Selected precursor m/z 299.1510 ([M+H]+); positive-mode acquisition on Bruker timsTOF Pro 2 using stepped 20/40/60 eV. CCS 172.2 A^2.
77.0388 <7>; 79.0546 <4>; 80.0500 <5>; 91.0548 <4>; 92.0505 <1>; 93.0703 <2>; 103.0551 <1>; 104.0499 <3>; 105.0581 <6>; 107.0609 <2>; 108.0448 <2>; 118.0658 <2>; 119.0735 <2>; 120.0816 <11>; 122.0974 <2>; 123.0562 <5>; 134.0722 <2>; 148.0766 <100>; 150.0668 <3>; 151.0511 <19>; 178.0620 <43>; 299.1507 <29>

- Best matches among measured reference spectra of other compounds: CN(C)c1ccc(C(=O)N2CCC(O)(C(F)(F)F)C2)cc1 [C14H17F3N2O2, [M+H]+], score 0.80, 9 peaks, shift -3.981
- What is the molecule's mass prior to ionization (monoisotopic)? 298.1430
- Formulas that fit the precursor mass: C9H18N10S (+0.2 ppm), C16H18N4O2 (+2.5 ppm), C14H23N2O3P (-3.0 ppm), C10H23ClN4O4 (+9.9 ppm); 29 CHNOPSFCl formulas within 10 ppm
- What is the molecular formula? C16H18N4O2
- Which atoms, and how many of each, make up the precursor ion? C16H19N4O2+
- Give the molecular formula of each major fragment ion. 178.0620 C8H8N3O2+, 148.0766 C9H10NO+, 120.0816 C8H10N+, 105.0581 C7H7N+, 77.0388 C6H5+
- Candidate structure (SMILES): CN(C)c1ccc(C(=O)N2CCc3nc[nH]c(=O)c3C2)cc1
